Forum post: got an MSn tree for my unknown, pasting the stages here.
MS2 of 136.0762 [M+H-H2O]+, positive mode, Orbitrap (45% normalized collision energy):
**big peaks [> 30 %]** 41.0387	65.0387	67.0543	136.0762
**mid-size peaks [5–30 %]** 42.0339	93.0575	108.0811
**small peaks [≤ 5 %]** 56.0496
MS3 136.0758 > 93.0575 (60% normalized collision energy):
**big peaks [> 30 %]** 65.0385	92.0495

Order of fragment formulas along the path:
C8H10NO+ -(C2H3O)-> C6H7N+
{"formula": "C8H11NO2", "smiles": "C(=O)(O)c1cc(C)n(C)c1C"}
